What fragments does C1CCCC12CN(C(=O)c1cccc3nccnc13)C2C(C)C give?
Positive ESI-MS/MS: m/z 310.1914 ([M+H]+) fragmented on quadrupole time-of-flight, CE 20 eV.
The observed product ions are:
<5%: 81.071 [C6H9+]	95.087 [C7H11+]. 5-30%: 137.133 [C10H17+]	310.192 [C19H24N3O+]. >30%: 157.040 [C9H5N2O+]	174.067 [C9H8N3O+]	186.067 [C10H8N3O+].
CCS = 174.4
